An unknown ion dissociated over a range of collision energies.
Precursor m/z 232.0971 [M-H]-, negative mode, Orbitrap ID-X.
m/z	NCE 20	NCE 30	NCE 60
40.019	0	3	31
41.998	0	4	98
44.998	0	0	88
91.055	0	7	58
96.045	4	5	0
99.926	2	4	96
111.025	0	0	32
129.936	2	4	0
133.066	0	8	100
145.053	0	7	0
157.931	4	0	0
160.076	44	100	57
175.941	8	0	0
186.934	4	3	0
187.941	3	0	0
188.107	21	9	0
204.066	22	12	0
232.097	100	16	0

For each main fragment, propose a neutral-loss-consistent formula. 204.066 C11H10NO3-, 188.107 C12H14NO-, 160.076 C10H10NO-, 91.055 C7H7-, 44.998 CHO2-, 41.998 CNO-, 40.019 C2H2N-. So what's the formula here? C13H15NO3. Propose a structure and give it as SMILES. Cc1cccc(C(=O)NC2(C(=O)O)CCC2)c1.
